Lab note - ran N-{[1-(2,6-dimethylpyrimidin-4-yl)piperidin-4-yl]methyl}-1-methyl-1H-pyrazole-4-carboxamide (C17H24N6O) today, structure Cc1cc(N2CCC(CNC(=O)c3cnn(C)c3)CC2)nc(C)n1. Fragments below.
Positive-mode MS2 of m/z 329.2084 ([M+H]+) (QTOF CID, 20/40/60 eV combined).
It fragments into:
mz=329.210; i=100; id=C17H25N6O+
mz=109.040; i=89; id=C5H5N2O+
mz=108.069; i=7; id=C6H8N2+
mz=136.088; i=5; id=C7H10N3+
mz=204.150; i=4; id=C12H18N3+
mz=137.095; i=4
mz=190.134; i=3; id=C11H16N3+
mz=162.103; i=2; id=C9H12N3+
mz=148.088; i=2; id=C8H10N3+
